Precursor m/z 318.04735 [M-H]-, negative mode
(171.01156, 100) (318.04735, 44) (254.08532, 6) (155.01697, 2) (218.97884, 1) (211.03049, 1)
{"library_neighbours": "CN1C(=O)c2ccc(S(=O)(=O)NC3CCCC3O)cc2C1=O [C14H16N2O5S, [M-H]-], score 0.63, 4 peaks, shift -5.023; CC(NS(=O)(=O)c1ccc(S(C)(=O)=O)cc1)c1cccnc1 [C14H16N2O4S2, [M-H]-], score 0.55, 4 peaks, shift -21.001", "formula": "C12H17NO5S2", "smiles": "CS(=O)(=O)c1ccc(S(=O)(=O)NC2(CO)CCC2)cc1", "instrument": "Orbitrap ID-X", "collision_energy": "NCE 20%"}
